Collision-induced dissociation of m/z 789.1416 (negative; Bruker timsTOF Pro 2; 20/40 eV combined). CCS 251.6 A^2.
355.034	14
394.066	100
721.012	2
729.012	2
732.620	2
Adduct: [2M-H]-
Neutral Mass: 395.0732
Formula: C18H22BrNO4
